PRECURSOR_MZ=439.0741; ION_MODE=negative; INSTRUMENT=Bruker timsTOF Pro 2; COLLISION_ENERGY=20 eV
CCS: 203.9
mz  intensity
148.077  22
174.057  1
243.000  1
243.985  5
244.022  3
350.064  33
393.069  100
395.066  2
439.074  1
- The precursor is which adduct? [M+HCOO]-
- Formulas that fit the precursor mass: C16H13ClF2N6O2 (+0.6 ppm), C17H17ClFN4O2P (-0.7 ppm), C18H19ClN2O4S (+1.2 ppm), C13H25ClFO6PS (-5.8 ppm), C13H23Cl2F2N2O3P (-8.2 ppm); 212 CHNOPSFCl formulas within 10 ppm
- Which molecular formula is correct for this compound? C18H19ClN2O4S
- Which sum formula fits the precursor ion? C19H20ClN2O6S-
- Annotation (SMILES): CC1Oc2ccccc2C1NC(=O)NCc1ccc(S(C)(=O)=O)c(Cl)c1
